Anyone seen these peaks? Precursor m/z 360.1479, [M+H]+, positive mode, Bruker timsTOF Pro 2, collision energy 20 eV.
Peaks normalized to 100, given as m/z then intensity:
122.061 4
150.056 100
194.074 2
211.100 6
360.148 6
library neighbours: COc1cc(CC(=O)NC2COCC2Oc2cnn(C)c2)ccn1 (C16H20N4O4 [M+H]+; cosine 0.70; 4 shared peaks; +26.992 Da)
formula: C19H22ClN3O2
fragments: 211.100 C11H16ClN2+, 150.056 C8H8NO2+, 122.061 C7H8NO+
rdbe: 10
smiles: Cc1ccn(CC(=O)NC2CCCN(c3ccccc3Cl)C2)c(=O)c1
